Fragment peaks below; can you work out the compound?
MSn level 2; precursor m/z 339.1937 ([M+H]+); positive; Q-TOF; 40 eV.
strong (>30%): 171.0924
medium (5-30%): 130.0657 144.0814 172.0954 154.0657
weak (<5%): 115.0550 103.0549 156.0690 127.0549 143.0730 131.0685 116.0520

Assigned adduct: [M+H]+. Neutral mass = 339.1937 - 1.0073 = 338.1864 Da.
With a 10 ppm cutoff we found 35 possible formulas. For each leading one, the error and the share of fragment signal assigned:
C15H23FN6O2 -0.7 ppm, 90%
C18H22N6O +2.7 ppm, 94%
C15H26N6OS -7.3 ppm, 90%
We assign C18H22N6O, which fits the MS/MS peaks best (+2.7 ppm; RDBE = 11).
Which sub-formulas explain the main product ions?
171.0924 C11H11N2+, loss of C7H12N4O
156.0690 C10H8N2+, loss of C8H15N4O
154.0657 C11H8N+, loss of C7H15N5O
Annotation: c1ccccc1-c1nn(C)cc1CN1CCC(O)(Cn2ccnn2)C1, C18H22N6O
